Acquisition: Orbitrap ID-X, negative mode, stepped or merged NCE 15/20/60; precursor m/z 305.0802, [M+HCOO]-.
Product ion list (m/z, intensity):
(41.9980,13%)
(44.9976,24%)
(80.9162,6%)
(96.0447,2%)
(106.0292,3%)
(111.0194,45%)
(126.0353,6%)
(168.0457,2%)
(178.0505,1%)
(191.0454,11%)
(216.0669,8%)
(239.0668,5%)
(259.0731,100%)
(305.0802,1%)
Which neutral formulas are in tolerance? C11H17O5P (+2.4 ppm), C14H8N6 (+3.7 ppm), C10H13FN2O5 (+4.4 ppm); 16 CHNOPSFCl formulas within 5 ppm. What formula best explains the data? C10H13FN2O5. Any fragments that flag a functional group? 41.9980 = cyanate. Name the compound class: Pyrimidine nucleosides / Pyrimidine 2-deoxyribonucleosides. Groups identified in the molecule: alcohol, pyrimidine. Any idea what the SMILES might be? OC1C(CO)OC(n2ccc(=O)[nH]c2=O)C1(C)F.
